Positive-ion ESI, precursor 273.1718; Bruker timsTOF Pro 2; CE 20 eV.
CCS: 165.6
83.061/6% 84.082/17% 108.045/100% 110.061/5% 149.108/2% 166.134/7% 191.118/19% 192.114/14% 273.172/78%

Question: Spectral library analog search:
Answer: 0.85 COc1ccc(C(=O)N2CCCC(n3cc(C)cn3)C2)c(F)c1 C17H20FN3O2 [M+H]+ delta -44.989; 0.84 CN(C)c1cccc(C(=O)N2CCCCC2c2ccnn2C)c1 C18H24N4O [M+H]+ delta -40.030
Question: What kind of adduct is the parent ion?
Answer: [M+H]+
Question: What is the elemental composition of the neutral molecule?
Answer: C15H20N4O
Question: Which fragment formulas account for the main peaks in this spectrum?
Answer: 191.118 C11H15N2O+, 108.045 C6H6NO+, 84.082 C5H10N+
Question: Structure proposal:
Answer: Cc1c[nH]cc1C(=O)N1CCCCC1c1ccnn1C
